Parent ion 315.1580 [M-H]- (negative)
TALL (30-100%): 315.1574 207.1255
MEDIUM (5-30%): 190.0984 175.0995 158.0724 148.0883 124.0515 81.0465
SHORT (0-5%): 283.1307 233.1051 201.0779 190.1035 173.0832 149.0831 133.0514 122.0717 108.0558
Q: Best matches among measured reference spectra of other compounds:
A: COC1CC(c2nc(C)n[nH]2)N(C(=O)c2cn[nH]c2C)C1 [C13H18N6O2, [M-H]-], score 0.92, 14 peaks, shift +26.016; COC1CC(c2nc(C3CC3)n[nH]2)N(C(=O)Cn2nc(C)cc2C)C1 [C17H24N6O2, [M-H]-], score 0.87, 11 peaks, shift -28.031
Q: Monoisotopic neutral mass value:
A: 316.1648
Q: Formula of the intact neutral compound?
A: C15H20N6O2
Q: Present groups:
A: amide, methoxy, pyrrolidine, imidazole
Q: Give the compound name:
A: 3-cyclopropyl-5-[(2S,4R)-4-methoxy-1-(2-methyl-1H-imidazole-4-carbonyl)pyrrolidin-2-yl]-1H-1,2,4-triazole
Q: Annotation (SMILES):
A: N1(C(=O)c2c[nH]c(C)n2)CC(OC)CC1c1nc(C2CC2)n[nH]1
Q: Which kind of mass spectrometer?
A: Bruker timsTOF Pro 2
Q: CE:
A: stepped 20/40/60 eV
Q: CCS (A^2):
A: 178.3
